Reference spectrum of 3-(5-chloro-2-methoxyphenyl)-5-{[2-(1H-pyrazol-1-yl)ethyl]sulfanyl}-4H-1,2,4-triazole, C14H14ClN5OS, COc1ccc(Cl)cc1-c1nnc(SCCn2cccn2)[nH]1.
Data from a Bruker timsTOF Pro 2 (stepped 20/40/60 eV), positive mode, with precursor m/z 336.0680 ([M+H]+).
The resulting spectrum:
152.998; 0.11
252.000; 0.31 C10H7ClN3OS+
253.008; 0.53 C10H8ClN3OS+
268.032; 1.00 C11H11ClN3OS+
336.069; 0.17 C14H15ClN5OS+
CCS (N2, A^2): 172.8
